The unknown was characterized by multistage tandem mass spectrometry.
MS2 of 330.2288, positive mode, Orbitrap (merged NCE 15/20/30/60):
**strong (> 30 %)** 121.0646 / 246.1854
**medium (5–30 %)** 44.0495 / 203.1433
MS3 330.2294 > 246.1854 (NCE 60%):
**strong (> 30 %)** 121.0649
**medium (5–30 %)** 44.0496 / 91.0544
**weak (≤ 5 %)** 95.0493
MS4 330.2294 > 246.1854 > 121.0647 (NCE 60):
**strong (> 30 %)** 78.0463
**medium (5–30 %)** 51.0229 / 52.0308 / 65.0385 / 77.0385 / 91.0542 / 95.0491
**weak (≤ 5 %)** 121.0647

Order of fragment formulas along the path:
C18H28N5O+ -(C2H4N4)-> C16H24NO+ -(C8H15N)-> C8H9O+
Q: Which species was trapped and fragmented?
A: [M+H]+
Q: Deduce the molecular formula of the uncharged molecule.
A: C18H27N5O
Q: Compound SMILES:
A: COc1ccc(C2(CNC(C)c3nnnn3C)CCCCC2)cc1
